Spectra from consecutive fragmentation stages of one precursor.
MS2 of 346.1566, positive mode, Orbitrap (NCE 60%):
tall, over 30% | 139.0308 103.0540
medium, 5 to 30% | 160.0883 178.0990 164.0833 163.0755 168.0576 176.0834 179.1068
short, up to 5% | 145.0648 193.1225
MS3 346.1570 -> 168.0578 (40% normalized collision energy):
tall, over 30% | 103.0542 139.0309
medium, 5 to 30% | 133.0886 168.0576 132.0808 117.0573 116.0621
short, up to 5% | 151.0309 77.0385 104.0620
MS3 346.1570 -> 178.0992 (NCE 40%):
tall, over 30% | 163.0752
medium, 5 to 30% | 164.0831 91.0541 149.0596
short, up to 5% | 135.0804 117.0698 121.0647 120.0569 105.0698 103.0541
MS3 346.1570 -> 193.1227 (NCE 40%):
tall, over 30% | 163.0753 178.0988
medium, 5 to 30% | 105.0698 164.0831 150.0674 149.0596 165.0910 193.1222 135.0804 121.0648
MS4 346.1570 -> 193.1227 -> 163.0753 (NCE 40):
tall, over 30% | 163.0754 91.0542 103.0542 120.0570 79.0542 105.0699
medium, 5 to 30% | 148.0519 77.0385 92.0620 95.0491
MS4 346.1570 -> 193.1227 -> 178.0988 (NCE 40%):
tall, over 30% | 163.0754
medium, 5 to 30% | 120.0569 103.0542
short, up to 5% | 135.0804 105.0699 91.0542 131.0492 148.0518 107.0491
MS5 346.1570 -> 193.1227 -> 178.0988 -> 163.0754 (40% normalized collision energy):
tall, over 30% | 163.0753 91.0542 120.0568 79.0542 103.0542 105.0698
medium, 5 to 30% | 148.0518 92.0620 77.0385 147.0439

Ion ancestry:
C20H25ClNO2+ -(C11H14O2)-> C9H11ClN+
C20H25ClNO2+ -(C8H8ClN)-> C12H17O2+ -(C2H6)-> C10H11O2+
C20H25ClNO2+ -(C8H8ClN)-> C12H17O2+ -(CH3)-> C11H14O2+ -(CH3)-> C10H11O2+
1. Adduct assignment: [M+H]+
2. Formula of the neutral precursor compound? C20H24ClNO2
3. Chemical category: Organoheterocyclic compounds / Tetrahydroisoquinolines
4. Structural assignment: COc1cc2c(cc1OC)C(C)N(CCc1ccc(Cl)cc1)CC2
